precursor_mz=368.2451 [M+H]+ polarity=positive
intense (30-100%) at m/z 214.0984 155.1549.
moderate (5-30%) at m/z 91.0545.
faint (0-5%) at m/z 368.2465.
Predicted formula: C21H29N5O
Any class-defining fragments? 91.0545 = benzyl/tropylium
Translate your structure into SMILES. Cc1cc(NC(=O)N2CCN(C3CCCC3)CC2)n(Cc2ccccc2)n1
Proper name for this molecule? N-(1-benzyl-3-methyl-1H-pyrazol-5-yl)-4-cyclopentylpiperazine-1-carboxamide
MS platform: Bruker timsTOF Pro 2
Collision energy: 20 eV
CCS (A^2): 186.3
